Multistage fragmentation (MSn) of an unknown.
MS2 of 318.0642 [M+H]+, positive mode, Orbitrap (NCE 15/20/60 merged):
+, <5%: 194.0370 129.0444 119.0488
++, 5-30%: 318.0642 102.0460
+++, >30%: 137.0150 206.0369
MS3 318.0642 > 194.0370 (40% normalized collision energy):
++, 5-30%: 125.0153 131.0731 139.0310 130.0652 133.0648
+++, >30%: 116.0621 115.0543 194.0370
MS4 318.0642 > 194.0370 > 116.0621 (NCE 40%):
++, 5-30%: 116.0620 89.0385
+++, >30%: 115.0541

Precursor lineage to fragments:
C15H13ClN3O3+ -(C5H4N2O2)-> C10H9ClNO+
formula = C15H12ClN3O3
smiles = Cc1nc(CNC(=O)c2cnco2)oc1-c1ccc(Cl)cc1
